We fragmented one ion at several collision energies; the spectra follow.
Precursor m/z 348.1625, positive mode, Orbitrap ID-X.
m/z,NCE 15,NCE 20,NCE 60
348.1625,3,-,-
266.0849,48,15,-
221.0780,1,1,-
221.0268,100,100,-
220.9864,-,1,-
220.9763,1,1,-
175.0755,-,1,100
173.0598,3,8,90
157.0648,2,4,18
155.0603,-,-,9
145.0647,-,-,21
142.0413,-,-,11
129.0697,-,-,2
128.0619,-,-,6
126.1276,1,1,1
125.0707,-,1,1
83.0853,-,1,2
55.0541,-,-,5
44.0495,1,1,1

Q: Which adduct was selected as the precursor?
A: [M+H]+
Q: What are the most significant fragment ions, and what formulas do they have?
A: 266.0849 C13H16NO3S+; 221.0268 C11H9O3S+; 157.0648 C11H9O+; 145.0647 C10H9O+; 142.0413 C10H6O+
Q: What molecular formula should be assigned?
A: C19H25NO3S
Q: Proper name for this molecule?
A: N-cyclohexyl-N-ethyl-4-methoxynaphthalene-1-sulfonamide
Q: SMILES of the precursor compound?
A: CCN(C1CCCCC1)S(=O)(=O)c1ccc(OC)c2ccccc12
